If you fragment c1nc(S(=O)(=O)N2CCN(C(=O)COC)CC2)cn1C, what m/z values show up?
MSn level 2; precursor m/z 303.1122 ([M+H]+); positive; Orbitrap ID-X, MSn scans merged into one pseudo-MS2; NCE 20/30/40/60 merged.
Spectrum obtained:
(42.034,0.16) [C2H4N+] (45.033,0.31) [C2H5O+] (54.034,0.13) [C3H4N+] (56.049,0.11) [C3H6N+] (83.060,0.18) [C4H7N2+] (95.060,0.98) [C5H7N2+] (96.068,0.15) [C5H8N2+] (97.076,0.22) [C5H9N2+] (127.087,0.37) [C6H11N2O+] (193.064,0.46) [C6H13N2O3S+]
(243.091,0.58) [C9H15N4O2S+] (303.113,1.00) [C11H19N4O4S+]
